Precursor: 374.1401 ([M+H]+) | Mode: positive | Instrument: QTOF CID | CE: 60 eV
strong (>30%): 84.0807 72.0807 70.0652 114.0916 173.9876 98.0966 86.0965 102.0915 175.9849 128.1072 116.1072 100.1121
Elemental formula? C17H25Cl2N3O2. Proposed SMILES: CC(CO)N1CCCN(C(C)C(=O)Nc2cccc(Cl)c2Cl)CC1.
